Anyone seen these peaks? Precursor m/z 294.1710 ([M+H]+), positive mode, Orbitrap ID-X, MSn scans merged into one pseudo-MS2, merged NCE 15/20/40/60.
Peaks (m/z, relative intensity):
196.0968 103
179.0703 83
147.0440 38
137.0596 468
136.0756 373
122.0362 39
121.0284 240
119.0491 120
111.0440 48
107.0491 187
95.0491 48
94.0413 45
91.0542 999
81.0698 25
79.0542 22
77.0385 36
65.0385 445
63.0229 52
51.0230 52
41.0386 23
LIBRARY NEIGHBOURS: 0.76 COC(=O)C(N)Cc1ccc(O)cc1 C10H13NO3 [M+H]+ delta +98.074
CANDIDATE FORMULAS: C9H20F5N5 (-0.6 ppm), C14H28FNS2 (-3.4 ppm), C16H23NO4 (+3.5 ppm), C14H20FN5O (-5.0 ppm); 8 CHNOPSFCl formulas within 5 ppm
FORMULA: C16H23NO4
SMILES: CCCCCC(=O)NC(Cc1ccc(O)cc1)C(=O)OC
NAME: Defensamide
